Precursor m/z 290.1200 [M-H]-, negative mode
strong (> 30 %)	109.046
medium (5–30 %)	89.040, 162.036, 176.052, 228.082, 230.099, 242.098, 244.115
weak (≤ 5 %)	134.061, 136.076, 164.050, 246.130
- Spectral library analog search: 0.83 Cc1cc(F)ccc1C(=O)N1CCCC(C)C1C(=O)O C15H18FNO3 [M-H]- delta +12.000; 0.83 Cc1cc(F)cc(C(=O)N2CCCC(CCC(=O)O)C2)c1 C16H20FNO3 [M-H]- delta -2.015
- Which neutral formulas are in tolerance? C8H20ClF2N5O2 (-0.3 ppm), C16H18FNO3 (+0.7 ppm), C11H22ClN5S (-4.0 ppm), C10H20F3NO5 (-7.1 ppm), C14H18ClN5 (+7.6 ppm); 23 CHNOPSFCl formulas within 10 ppm
- Molecular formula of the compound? C16H18FNO3
- Fragment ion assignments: 244.115 C15H15FNO-, 242.098 C15H13FNO-, 230.099 C14H13FNO-, 176.052 C10H7FNO-, 109.046 C7H6F-
- Any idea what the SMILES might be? O=C(O)C1CC12CCN(C(=O)c1ccc(F)cc1C)CC2
- Instrument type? Bruker timsTOF Pro 2
- CE: 40 eV
- CCS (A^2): 175.1
